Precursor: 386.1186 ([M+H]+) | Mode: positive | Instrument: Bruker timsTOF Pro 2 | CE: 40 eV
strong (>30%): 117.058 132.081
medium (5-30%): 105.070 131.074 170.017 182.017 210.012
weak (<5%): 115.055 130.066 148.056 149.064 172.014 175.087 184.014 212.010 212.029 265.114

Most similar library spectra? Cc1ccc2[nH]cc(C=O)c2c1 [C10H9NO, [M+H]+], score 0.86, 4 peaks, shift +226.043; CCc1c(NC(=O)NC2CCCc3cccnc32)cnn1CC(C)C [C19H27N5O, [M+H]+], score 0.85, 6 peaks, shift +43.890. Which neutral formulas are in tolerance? C19H17ClFN5O (+2.0 ppm), C12H25ClN5O3PS (+2.3 ppm), C12H20FN3O10 (-5.1 ppm), C12H24Cl2F3N3O3 (-8.7 ppm); 134 CHNOPSFCl formulas within 10 ppm. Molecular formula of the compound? C19H17ClFN5O. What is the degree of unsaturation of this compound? 13. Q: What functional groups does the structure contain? amide, secondary amine, benzene ring, aryl fluoride, aryl chloride. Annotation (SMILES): c12ccc(CNC(=O)c3nnn(-c4ccc(Cl)cc4F)c3C)cc1CNC2. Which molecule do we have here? 1-(4-chloro-2-fluorophenyl)-N-[(2,3-dihydro-1H-isoindol-5-yl)methyl]-5-methyl-1H-1,2,3-triazole-4-carboxamide.
